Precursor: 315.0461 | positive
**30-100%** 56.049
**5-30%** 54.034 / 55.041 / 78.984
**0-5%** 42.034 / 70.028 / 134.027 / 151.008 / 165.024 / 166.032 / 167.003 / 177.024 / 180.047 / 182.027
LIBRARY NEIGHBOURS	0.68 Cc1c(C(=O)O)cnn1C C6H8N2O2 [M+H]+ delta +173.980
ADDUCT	[M+H]+
NEUTRAL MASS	314.0395
CANDIDATE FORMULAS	C12H14N2O4S2 (-2.2 ppm), C10H8F2N6O2S (-3.0 ppm), C20H10O2S (-4.2 ppm); 43 CHNOPSFCl formulas within 5 ppm
FORMULA	C12H14N2O4S2
PRECURSOR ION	C12H15N2O4S2+
FRAGMENTS	78.984 CH3O2S+; 56.049 C3H6N+; 55.041 C3H5N+
RDBE	7
SMILES	S(C)(=O)(=O)N1CC(Oc2nc3c(OC)cccc3s2)C1
INSTRUMENT	Orbitrap ID-X
COLLISION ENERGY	60% (normalized)
